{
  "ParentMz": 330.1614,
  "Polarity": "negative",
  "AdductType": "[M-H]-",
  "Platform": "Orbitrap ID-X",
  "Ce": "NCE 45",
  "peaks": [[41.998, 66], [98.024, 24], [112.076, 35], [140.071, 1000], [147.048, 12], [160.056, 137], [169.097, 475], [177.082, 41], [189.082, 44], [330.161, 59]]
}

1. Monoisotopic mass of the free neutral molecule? 331.1696
2. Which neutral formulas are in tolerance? C21H21N3O (+0.6 ppm), C8H20F3N9O2 (-1.6 ppm), C13H25N5O3S (+2.6 ppm), C18H22FN3O2 (-2.8 ppm), C20H26ClNO (-4.9 ppm); 18 CHNOPSFCl formulas within 5 ppm
3. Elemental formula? C18H22FN3O2
4. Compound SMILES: CC(C)NC(=O)C1CC(=O)N(CCc2c[nH]c3ccc(F)cc23)C1
